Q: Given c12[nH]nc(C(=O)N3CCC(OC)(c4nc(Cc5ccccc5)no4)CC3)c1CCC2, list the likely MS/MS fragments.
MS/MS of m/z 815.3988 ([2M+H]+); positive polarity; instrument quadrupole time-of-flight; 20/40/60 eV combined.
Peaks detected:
408.204 100
135.056 21
376.177 17
242.129 9
164.082 4
216.112 3
248.140 2
Collision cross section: 283.5
